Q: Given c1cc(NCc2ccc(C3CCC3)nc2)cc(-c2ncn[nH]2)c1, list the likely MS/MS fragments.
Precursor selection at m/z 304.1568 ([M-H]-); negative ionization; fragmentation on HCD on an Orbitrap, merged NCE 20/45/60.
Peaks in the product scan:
131.048:18 158.059:100 159.067:8 276.125:7 304.156:70
